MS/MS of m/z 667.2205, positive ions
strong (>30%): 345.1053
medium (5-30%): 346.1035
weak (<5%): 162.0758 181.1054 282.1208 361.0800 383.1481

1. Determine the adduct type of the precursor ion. [2M+Na]+
2. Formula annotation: C19H18N2OS
3. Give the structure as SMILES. Cc1nscc1C(=O)NC(C)c1ccc(-c2ccccc2)cc1
4. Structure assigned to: N-(1-{[1,1'-biphenyl]-4-yl}ethyl)-3-methyl-1,2-thiazole-4-carboxamide
5. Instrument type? Bruker timsTOF Pro 2
6. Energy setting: stepped 20/40/60 eV
7. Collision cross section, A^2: 244.8
